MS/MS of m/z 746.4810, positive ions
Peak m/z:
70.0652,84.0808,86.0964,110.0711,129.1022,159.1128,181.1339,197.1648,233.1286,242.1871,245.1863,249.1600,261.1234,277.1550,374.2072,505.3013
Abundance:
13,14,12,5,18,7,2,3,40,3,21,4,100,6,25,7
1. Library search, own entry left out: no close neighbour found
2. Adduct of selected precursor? [M+H]+
3. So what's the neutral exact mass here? 745.4738
4. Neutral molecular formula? C38H63N7O8
5. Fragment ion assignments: 374.2072 C20H28N3O4+, 261.1234 C14H17N2O3+, 245.1863 C12H25N2O3+, 233.1286 C13H17N2O2+, 129.1022 C6H13N2O+, 86.0964 C5H12N+, 84.0808 C5H10N+, 70.0652 C4H8N+
6. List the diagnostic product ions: 86.0964 = leucine/isoleucine immonium; 70.0652 = pyrrolinium (proline/pyrrolidine immonium)
7. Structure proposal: O=C(NC(CC(C)C)C(=O)O)C(NC(=O)C(Cc1ccc(O)cc1)NC(=O)C1CCCN1C(=O)C(NC(=O)C(N)CCCCN)C(C)CC)C(C)CC
8. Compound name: Neuromedin N
9. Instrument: Orbitrap ID-X
10. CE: NCE 30
